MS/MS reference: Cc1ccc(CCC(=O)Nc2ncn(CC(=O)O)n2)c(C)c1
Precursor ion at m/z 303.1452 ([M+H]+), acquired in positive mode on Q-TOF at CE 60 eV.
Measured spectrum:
70.0405 / 7; 77.0393 / 11; 79.0548 / 5; 85.0514 / 21; 91.0549 / 57; 93.0705 / 5; 97.0515 / 34; 103.0548 / 12; 104.0622 / 16; 105.0701 / 3; 115.0548 / 9; 117.0703 / 18; 119.0860 / 100; 128.0624 / 8; 143.0568 / 11; 143.0853 / 3
